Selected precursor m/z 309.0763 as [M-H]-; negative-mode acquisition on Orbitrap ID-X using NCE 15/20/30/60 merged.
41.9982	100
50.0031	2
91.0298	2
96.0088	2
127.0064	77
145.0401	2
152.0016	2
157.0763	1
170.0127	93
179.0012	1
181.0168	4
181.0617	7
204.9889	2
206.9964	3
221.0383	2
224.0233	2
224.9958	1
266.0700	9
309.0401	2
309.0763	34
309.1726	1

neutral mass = 310.0833
candidate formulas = C13H15ClN4O3 (+1.0 ppm), C14H10F4N4 (-1.9 ppm), C19H15FOS (+2.6 ppm); 34 CHNOPSFCl formulas within 5 ppm
formula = C13H15ClN4O3
neutral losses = CHNO (isocyanic acid) to 266.0700
rdbe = 8
groups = imide, urea, pyridine, aryl chloride
smiles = CC(C)N1C(=O)CC(NC(=O)Nc2cncc(Cl)c2)C1=O
